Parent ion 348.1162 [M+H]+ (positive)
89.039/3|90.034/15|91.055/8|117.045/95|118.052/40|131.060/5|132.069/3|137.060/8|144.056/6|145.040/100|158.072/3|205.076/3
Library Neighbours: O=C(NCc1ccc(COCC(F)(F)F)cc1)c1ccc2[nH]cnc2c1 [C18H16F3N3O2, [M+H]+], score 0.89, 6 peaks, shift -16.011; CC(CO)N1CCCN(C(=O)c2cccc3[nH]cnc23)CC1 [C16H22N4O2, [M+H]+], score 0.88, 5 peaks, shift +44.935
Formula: C17H15F2N3O3
Rdbe: 11
Smiles: COc1cc(CNC(=O)c2ccc3[nH]cnc3c2)ccc1OC(F)F
Instrument: Bruker timsTOF Pro 2
Collision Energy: 60 eV
Ccs: 181.4
